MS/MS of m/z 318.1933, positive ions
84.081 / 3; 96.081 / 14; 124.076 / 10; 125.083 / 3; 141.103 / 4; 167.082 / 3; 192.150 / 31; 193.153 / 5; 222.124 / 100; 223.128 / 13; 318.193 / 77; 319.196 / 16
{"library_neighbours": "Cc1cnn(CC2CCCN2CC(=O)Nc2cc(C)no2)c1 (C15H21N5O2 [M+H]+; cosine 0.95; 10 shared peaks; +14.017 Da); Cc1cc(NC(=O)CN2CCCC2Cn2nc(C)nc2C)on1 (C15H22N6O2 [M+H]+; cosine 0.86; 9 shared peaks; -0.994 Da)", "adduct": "[M+H]+", "formula": "C16H23N5O2", "precursor_ion": "C16H24N5O2+", "smiles": "Cc1cc(NC(=O)CN2CCCC2Cn2nc(C)cc2C)on1", "instrument": "Bruker timsTOF Pro 2", "collision_energy": "20 eV", "ccs": "176.7"}
